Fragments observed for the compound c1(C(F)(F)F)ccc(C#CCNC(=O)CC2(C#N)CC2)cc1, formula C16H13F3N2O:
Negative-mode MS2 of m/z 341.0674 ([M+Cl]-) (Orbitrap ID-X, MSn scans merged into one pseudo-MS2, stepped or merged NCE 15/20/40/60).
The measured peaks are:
106.0301:19[C6H4NO-] 149.0211:12[C9H3F2-] 169.0269:68[C9H4F3-] 257.0899:31[C15H11F2N2-] 258.0736:16[C15H10F2NO-] 277.0961:16[C15H12F3N2-] 305.0911:92[C16H12F3N2O-] 341.0671:100
